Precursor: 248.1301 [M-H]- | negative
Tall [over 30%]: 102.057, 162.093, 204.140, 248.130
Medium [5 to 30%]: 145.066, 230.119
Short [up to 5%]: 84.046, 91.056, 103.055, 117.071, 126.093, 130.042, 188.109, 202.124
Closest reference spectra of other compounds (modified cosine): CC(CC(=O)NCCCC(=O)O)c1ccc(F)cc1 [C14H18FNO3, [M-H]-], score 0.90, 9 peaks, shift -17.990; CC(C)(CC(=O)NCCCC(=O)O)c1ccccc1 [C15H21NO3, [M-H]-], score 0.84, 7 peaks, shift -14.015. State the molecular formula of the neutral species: C14H19NO3. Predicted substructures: carboxylic acid, amide, benzene ring. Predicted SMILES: CC(Cc1ccccc1)C(=O)NCCCC(=O)O. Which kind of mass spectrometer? Bruker timsTOF Pro 2. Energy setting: 20/40/60 eV combined. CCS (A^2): 162.2.
